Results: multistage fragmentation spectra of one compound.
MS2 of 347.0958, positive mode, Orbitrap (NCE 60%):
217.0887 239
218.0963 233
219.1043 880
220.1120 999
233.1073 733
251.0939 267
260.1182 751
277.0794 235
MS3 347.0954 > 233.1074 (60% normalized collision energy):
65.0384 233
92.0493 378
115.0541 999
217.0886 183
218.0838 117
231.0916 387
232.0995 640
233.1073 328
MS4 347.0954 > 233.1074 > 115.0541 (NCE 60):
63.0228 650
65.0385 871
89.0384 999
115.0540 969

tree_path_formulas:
C19H15N4OS+ -(C3H2N2OS)-> C16H13N2+
Adduct: [M+H]+
Formula: C19H14N4OS
Smiles: Cc1ccccc1-c1cc(C(=O)Nc2nncs2)c2ccccc2n1
